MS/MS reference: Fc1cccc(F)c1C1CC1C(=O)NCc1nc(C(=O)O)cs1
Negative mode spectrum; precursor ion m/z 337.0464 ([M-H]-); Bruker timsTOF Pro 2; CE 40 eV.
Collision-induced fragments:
[112.010, 18%] C4H4N2S-;[113.017, 100%];[125.017, 7%];[133.047, 10%];[184.018, 3%];[184.022, 12%];[196.060, 5%];[221.076, 3%];[229.023, 4%];[232.024, 6%]
CCS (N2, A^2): 186.0
